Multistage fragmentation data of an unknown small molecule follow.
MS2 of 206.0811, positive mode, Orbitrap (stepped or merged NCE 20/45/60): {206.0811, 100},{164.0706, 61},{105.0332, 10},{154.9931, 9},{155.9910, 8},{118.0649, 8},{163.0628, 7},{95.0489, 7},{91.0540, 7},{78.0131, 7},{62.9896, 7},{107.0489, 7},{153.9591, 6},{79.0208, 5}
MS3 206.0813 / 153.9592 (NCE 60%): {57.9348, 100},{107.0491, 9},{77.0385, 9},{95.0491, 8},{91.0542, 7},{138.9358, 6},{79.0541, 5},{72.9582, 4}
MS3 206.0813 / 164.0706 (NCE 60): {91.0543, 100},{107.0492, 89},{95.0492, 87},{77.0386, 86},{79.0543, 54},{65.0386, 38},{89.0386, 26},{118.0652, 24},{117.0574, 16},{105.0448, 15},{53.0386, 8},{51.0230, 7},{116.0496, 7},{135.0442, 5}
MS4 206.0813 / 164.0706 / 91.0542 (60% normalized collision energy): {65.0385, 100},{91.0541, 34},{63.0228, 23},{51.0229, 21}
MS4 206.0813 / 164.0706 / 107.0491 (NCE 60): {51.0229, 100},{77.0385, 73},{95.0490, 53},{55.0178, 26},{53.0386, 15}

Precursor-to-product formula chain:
C11H12NO3+, minus C2H2O gives C9H10NO2+, minus C2H3NO2 gives C7H7+
C11H12NO3+, minus C2H2O gives C9H10NO2+, minus C2H3NO gives C7H7O+
In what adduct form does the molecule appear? [M+H]+
Give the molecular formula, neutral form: C11H11NO3
Give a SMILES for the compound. CN1C(=O)CCc2ccc(C(=O)O)cc21
